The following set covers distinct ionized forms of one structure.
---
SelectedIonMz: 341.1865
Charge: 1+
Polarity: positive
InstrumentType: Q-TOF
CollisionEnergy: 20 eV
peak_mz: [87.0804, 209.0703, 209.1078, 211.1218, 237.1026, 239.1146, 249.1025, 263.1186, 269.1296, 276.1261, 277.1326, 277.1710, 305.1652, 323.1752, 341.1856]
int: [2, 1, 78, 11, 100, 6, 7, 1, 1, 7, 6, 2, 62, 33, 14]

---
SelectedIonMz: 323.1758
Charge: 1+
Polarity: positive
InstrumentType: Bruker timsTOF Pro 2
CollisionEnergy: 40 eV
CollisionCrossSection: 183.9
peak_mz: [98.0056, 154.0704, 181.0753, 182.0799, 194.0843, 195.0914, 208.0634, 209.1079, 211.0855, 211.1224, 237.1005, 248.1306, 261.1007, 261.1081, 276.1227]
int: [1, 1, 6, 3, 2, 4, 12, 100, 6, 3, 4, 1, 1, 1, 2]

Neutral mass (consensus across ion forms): 340.1792 from 341.1865 as [M+H]+; 340.1791 from 323.1758 as [M+H-H2O]+
{"formula": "C20H24N2O3", "fragments": "from the [M+H]+ precursor, 323.1752 C20H23N2O2+; 305.1652 C20H21N2O+; 237.1026 C15H13N2O+; 211.1218 C14H15N2+; 209.1078 C14H13N2+", "smiles": "CCn1c2ccccc2c2cc(NC(=O)C(O)C(C)(O)CC)ccc21", "name": "N-(9-ethyl-9H-carbazol-3-yl)-2,3-dihydroxy-3-methylpentanamide"}
